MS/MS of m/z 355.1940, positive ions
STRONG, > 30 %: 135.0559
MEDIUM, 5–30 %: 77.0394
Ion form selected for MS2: [M+H]+
Formula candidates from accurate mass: C20H23FN4O (+3.2 ppm), C16H28F2O6 (+3.8 ppm), C13H28FN4O4P (+9.9 ppm); 44 CHNOPSFCl formulas within 10 ppm
What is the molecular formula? C20H23FN4O
Give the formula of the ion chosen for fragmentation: C20H24FN4O+
What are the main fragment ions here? 135.0559 C7H7N2O+
Unsaturation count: 11
Structural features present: amide; aniline nitrogen; benzene ring; piperidine; pyrazole; aryl fluoride
Structure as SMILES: O=C(c1n[nH]c2c1CCC2)N1CCC(N2CCc3cc(F)ccc32)CC1
Molecule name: 1-(1-{1H,4H,5H,6H-cyclopenta[c]pyrazole-3-carbonyl}piperidin-4-yl)-5-fluoro-2,3-dihydro-1H-indole
Instrument: Bruker timsTOF Pro 2
Energy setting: 60 eV
Collision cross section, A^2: 184.4
